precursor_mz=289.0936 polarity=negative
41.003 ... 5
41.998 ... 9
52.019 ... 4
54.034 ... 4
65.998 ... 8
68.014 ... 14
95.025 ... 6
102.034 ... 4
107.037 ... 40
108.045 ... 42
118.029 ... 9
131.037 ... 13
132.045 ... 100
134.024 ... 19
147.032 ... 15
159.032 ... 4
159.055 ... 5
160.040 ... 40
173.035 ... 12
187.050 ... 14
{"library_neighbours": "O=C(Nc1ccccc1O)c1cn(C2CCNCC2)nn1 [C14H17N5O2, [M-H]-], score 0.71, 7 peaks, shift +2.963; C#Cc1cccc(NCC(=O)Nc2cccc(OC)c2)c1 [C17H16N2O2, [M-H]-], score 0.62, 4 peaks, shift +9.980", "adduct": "[M-H]-", "neutral_mass": "290.1015", "formula": "C13H14N4O4", "fragments": "134.024 C7H4NO2-; 132.045 C8H6NO-; 118.029 C7H4NO-; 108.045 C6H6NO-; 41.998 CNO-", "smiles": "CCOc1ccccc1NC(=O)c1cn(CC(=O)O)nn1", "instrument": "Orbitrap ID-X", "collision_energy": "NCE 60%"}
